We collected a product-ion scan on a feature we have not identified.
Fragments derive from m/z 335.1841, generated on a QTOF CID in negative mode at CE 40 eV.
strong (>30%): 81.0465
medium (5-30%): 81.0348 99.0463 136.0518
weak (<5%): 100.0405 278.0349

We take [M-H]-, so the intact neutral weighs 335.1841 + 1.0073 = 336.1914 Da.
Of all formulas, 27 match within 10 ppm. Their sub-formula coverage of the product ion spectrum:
C15H24N6O3 +1.2 ppm, 99%
C14H28N2O7 +5.1 ppm, 95%
C16H33O3PS +7.7 ppm, 96%
C15H29FN2O3S +9.2 ppm, 99%
Result: C15H24N6O3 (+1.2 ppm, RDBE 7). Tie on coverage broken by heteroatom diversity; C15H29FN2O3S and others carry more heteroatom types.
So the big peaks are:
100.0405 C4H6NO2-, loss of C11H17N5O
99.0463 C5H7O2-, loss of C10H16N6O
81.0465 C4H5N2-, loss of C11H18N4O3
81.0348 C5H5O-, loss of C10H18N6O2
Explained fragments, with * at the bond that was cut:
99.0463 *OC1(*)CCOC1C
81.0348 *C1(*)CCOC1C
ID: CC1CN(C(=O)NCc2nnnn2C2CC2)CC2(CCOC2C)O1  FORMULA: C15H24N6O3
